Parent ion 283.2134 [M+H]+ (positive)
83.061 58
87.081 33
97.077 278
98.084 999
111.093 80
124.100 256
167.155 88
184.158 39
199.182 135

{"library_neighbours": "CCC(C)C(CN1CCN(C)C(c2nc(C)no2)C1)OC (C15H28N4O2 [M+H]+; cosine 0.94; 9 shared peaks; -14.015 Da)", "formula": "C14H26N4O2", "smiles": "COC(CN1CCN(C)C(c2nc(C)no2)C1)C(C)C", "instrument": "Bruker timsTOF Pro 2", "collision_energy": "40 eV", "ccs": "164.6"}
